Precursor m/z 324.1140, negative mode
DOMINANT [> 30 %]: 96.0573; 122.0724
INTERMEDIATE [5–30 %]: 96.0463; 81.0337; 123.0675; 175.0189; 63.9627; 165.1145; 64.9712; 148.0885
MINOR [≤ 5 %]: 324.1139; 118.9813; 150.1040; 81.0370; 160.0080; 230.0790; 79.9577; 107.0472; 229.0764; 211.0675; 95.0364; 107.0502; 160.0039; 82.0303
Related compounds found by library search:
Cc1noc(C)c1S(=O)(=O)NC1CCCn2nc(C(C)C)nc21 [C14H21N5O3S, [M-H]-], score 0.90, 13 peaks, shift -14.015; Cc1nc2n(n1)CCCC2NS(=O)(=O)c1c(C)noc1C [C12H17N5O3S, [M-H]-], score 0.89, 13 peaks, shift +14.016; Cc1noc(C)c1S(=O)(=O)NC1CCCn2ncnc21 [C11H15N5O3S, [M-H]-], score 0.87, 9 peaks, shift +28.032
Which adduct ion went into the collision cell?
[M-H]-
Give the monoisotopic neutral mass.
325.1209
State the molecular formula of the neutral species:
C13H19N5O3S
Q: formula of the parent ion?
C13H18N5O3S-
Structure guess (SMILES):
CCc1nc2n(n1)CCCC2NS(=O)(=O)c1c(C)noc1C
Which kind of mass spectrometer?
Bruker timsTOF Pro 2
Which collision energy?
40 eV
CCS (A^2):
171.6
